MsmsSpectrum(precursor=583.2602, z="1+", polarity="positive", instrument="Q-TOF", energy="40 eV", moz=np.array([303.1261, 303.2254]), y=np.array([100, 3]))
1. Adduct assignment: [2M+Na]+
2. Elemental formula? C13H20N4OS
3. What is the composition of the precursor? C26H40N8NaO2S2+
4. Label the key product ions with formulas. 303.1261 C13H20N4NaOS+
